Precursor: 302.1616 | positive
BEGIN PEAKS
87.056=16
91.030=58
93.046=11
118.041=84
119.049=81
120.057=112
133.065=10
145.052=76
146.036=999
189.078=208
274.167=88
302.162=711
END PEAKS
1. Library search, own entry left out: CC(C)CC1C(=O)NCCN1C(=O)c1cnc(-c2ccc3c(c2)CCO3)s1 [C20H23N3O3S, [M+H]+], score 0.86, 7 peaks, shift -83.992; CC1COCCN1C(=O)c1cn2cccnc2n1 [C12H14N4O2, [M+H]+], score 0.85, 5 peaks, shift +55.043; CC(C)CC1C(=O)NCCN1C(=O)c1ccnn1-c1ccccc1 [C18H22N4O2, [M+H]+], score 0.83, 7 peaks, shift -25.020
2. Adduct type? [M+H]+
3. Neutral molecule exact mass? 301.1539
4. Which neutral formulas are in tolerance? C15H19N5O2 (+1.5 ppm), C11H24FNO7 (+2.1 ppm), C10H20ClN9 (+4.3 ppm), C10H19F4N5O (+5.8 ppm); 23 CHNOPSFCl formulas within 10 ppm
5. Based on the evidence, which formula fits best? C15H19N5O2
6. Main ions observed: 189.078 C9H9N4O+, 146.036 C7H4N3O+, 120.057 C6H6N3+
7. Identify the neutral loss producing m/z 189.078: C6H11NO
8. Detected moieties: amide, lactam, piperazine, imidazole
9. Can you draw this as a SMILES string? CC(C)CC1C(=O)NCCN1C(=O)c1cnc2cccnn12
10. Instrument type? Bruker timsTOF Pro 2
11. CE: 20/40/60 eV combined
12. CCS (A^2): 171.5
